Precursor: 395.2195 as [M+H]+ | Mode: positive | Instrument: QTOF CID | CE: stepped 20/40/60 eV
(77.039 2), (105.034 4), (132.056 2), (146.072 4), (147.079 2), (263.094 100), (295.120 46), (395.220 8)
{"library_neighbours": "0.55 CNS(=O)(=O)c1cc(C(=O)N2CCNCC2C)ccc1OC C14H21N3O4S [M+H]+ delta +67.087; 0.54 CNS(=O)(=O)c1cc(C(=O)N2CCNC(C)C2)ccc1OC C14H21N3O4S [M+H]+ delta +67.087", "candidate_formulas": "C15H32Cl2N8 (-1.2 ppm), C21H26N6O2 (+1.3 ppm), C16H26F4N6O (+4.6 ppm); 65 CHNOPSFCl formulas within 10 ppm", "formula": "C21H26N6O2", "smiles": "c1nc2c(C(=O)Nc3cc(CN4CCN(C)CC4)ccc3OC)ccnc2n1C"}
